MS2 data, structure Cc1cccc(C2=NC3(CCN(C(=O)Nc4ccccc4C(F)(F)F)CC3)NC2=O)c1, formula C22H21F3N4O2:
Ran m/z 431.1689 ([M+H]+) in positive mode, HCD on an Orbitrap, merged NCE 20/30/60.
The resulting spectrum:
major (above 30% of base peak): 118.0652 [C8H8N+], 270.1236 [C15H16N3O2+] | moderate (5-30%): 82.0651 [C5H8N+], 198.0914 [C13H12NO+], 199.1231 [C13H15N2+], 227.1179 [C14H15N2O+], 242.0925 [C13H12N3O2+], 244.1445 [C14H18N3O+]
